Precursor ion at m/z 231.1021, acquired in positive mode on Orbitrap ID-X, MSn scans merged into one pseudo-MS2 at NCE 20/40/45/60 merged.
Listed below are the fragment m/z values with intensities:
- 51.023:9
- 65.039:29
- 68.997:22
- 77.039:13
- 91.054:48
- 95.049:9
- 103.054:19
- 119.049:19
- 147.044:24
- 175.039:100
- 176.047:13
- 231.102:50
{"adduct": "[M+H]+", "formula": "C14H14O3", "smiles": "c12cc(O)c(CC=C(C)C)cc1ccc(=O)o2", "name": "Demethylsuberosin"}
